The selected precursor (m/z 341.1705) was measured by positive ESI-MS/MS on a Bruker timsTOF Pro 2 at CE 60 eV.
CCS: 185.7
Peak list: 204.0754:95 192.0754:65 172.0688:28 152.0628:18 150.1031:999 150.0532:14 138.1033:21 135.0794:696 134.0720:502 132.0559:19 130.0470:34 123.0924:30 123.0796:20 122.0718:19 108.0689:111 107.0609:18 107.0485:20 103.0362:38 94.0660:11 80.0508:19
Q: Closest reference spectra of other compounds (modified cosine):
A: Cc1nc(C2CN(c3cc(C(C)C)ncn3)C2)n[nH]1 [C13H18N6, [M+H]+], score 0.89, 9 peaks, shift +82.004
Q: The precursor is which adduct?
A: [M+H]+
Q: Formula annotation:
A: C15H19F3N6
Q: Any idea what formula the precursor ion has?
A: C15H20F3N6+
Q: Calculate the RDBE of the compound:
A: 8
Q: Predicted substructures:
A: pyrimidine, trifluoromethyl
Q: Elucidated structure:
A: CC(C)c1cc(NCc2nnc3n2CCC(C(F)(F)F)C3)ncn1
